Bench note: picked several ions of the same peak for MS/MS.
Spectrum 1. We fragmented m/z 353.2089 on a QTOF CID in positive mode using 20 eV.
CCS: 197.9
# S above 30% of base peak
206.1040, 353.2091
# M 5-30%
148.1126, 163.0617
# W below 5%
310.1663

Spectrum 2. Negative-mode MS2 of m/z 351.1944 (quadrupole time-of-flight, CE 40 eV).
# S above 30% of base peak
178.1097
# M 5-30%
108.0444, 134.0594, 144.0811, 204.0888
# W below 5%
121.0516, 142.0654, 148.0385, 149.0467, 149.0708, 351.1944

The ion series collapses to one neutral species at 352.2016 from 353.2089 as [M+H]+, 352.2017 from 351.1944 as [M-H]-.
Molecular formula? C19H24N6O. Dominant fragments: from the [M-H]- precursor, 204.0888 C9H10N5O-; 178.1097 C8H12N5-; 149.0467 C6H5N4O-; 144.0811 C10H10N-. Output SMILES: Cc1cccc2c1CN(C(=O)Nc1cnc(N3CCNCC3)nc1)CC2.
